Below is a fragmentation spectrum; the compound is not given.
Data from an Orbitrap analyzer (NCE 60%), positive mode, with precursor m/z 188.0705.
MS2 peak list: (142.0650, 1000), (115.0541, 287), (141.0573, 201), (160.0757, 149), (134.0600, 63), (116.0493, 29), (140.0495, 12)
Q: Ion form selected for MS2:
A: [M+H]+
Q: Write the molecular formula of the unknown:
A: C11H9NO2
Q: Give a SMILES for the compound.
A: O=C(O)Cc1cccc2cccnc12
Q: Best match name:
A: Quinolin-8-yl-acetic acid
